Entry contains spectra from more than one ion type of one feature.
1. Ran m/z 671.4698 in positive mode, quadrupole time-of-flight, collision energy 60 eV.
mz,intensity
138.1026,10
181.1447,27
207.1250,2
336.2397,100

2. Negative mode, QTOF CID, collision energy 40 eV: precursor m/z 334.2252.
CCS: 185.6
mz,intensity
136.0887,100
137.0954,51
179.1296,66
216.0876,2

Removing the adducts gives 335.2313 from 671.4698 as [2M+H]+; 335.2325 from 334.2252 as [M-H]-.
{"formula": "C17H29N5O2", "fragments": "from the [M-H]- precursor, 179.1296 C9H15N4-; 136.0887 C7H10N3-", "smiles": "CC1CC(CNC(=O)N2CCn3c(C(C)C)nnc3C2C)CCO1"}
